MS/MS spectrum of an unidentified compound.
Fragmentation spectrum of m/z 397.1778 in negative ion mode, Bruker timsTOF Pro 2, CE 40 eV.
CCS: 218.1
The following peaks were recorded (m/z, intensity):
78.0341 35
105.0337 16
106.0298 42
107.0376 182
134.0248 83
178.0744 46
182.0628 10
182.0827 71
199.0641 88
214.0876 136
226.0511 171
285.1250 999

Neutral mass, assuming [M-H]-: 397.1778 + 1.0073 = 398.1851 Da.
The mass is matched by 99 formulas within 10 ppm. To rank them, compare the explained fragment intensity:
C22H26N2O5 +2.3 ppm, 100%
C20H28F2N2O2S +2.8 ppm, 100%
C20H23FN6O2 -4.0 ppm, 100%
C11H25F2N10O2P -4.2 ppm, 100%
Parsimony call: C22H26N2O5 (+2.3 ppm, RDBE 11) beats C20H23FN6O2, which covers the fragments equally but needs more heteroatom kinds.
With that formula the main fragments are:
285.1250 C16H17N2O3-, loss of C6H8O2
226.0511 C13H8NO3-, loss of C9H17NO2
214.0876 C13H12NO2-, loss of C9H13NO3
199.0641 C12H9NO2-, loss of C10H16NO3
107.0376 C6H5NO-, loss of C16H20NO4
Substructure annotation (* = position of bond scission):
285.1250 *NC(C)C(=O)Nc1ccc(Oc2ccccc2OC)cc1
226.0511 *Oc1ccccc1Oc1ccc(NC(*)=O)cc1
214.0876 *Nc1ccc(Oc2ccccc2OC)cc1
199.0641 *Nc1ccc(Oc2ccccc2O*)cc1
This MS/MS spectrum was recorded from COc1ccccc1Oc1ccc(NC(=O)C(C)NC(=O)C2CCOCC2)cc1, which has the formula C22H26N2O5.
Other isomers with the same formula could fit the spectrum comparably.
